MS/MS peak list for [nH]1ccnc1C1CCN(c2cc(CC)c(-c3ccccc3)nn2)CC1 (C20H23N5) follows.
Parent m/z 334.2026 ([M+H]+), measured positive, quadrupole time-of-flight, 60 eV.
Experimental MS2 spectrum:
212.1191 100
135.0926 75
119.0612 60
183.0898 46
107.0608 45
120.0684 42
196.0882 41
184.0892 34
